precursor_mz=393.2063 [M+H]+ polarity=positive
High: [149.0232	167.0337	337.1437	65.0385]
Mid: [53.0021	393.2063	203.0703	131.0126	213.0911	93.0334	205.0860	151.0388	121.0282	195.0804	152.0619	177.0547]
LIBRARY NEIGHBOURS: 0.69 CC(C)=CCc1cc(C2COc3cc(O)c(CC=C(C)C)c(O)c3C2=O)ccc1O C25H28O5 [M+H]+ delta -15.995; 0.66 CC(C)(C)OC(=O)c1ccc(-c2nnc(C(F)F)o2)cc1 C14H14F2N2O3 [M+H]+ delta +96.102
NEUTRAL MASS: 392.1988
FORMULA: C25H28O4
NP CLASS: Shikimates and Phenylpropanoids / Flavonoids / Flavanones
SMILES: c1cc2c(c(CC=C(C)C)c1O)OC(c1ccc(O)c(CC=C(C)C)c1)CC2=O
NAME: Glabrol
MAIN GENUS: Glycyrrhiza
INSTRUMENT: Orbitrap ID-X, MSn scans merged into one pseudo-MS2
COLLISION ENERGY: merged NCE 20/30/40/60
